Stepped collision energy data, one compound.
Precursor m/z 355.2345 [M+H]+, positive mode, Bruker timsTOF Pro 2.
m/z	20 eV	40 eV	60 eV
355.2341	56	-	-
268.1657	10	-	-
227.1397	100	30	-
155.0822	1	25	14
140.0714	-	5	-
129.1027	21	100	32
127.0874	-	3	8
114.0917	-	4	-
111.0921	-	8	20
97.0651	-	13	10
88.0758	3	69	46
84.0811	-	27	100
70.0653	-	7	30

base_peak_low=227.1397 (C11H19N2O3+); base_peak_high=84.0811 (C5H10N+)
fragments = 268.1657 C13H22N3O3+; 227.1397 C11H19N2O3+; 155.0822 C7H11N2O2+; 129.1027 C6H13N2O+; 111.0921 C6H11N2+; 97.0651 C6H9O+; 88.0758 C4H10NO+; 84.0811 C5H10N+
formula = C17H30N4O4
name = 3-(1-methyl-2-oxopiperidin-3-yl)-1-{[4-(morpholin-4-yl)oxan-4-yl]methyl}urea
smiles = CN1CCCC(NC(=O)NCC2(N3CCOCC3)CCOCC2)C1=O
